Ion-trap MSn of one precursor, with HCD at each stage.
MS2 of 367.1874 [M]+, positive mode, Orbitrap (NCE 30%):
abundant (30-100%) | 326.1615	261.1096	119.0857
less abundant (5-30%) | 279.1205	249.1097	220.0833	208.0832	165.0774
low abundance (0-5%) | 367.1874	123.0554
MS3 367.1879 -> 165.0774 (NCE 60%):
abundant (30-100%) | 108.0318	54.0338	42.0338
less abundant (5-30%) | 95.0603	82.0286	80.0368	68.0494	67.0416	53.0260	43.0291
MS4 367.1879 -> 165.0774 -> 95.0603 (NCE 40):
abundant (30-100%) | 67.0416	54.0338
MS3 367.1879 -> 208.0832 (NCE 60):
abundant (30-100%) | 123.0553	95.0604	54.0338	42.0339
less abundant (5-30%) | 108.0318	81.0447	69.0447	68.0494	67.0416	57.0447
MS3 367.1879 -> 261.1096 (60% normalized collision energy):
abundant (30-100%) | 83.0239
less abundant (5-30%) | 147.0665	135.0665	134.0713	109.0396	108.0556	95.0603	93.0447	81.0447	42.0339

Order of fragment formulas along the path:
C19H23N6O2+ -(C12H14N2O)-> C7H9N4O+ -(C2H2N2O)-> C5H7N2+
C19H23N6O2+ -(C11H13N)-> C8H10N5O2+
C19H23N6O2+ -(C8H10)-> C11H13N6O2+
1. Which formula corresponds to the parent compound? C19H23N6O2+
2. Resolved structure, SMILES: N1(Cc2cc(C)ccc2C)C(=O)C2C(=NC3=[N+]2C(C)C(C)=NN3)N(C)C1=O
3. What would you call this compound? 7-[(2,5-dimethylphenyl)methyl]-3,4,9-trimethyl-5,7,9-trihydro-1H,4H-1,2,4-tria zino[4,3-h]purine-6,8-dione
